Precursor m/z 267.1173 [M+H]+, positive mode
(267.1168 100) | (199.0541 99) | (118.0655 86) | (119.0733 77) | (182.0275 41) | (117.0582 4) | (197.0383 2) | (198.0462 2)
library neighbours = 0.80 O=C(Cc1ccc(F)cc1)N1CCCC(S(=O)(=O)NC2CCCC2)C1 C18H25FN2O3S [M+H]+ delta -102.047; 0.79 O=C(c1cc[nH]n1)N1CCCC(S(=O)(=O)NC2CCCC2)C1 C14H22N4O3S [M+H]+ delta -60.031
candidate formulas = C13H18N2O2S (+4.2 ppm), C11H20FO4P (+6.4 ppm), C15H16F2O2 (-6.8 ppm); 20 CHNOPSFCl formulas within 10 ppm
formula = C13H18N2O2S
fragments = 199.0541 C8H11N2O2S+; 119.0733 C8H9N+; 118.0655 C8H8N+
smiles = NS(=O)(=O)c1ccc2c(c1)N(CC1CCC1)CC2
instrument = Bruker timsTOF Pro 2
collision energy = 20 eV
